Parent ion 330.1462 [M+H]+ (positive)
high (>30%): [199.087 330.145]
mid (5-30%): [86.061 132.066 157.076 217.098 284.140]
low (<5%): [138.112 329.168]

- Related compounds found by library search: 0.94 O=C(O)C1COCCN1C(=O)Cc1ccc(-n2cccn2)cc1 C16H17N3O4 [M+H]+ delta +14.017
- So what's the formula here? C17H19N3O4
- Major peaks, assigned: 199.087 C12H11N2O+; 157.076 C10H9N2+; 132.066 C5H10NO3+
- Structure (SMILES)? O=C(O)C1COCCN1C(=O)CCc1cnn(-c2ccccc2)c1
- Library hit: 4-[3-(1-phenyl-1H-pyrazol-4-yl)propanoyl]morpholine-3-carboxylic acid
- Instrument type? Bruker timsTOF Pro 2
- Which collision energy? 20 eV
